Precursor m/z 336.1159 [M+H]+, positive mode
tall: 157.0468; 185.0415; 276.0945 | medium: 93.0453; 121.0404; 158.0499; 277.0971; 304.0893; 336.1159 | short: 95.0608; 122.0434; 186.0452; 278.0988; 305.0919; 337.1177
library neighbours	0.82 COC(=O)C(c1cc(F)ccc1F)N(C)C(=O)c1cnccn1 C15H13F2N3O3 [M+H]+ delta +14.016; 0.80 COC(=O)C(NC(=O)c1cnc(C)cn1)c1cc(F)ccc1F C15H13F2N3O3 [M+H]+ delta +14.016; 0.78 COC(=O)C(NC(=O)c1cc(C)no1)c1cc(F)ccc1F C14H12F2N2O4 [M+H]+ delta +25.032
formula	C16H15F2N3O3
fragments	304.0893 C15H12F2N3O2+; 276.0945 C14H12F2N3O+; 185.0415 C9H7F2O2+; 157.0468 C8H7F2O+; 95.0608 C5H7N2+
groups	ester, amide, methoxy, benzene ring, aryl fluoride
smiles	COC(=O)C(c1cc(F)ccc1F)N(C)C(=O)c1cnc(C)cn1
instrument	Bruker timsTOF Pro 2
collision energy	20 eV
ccs	166.6
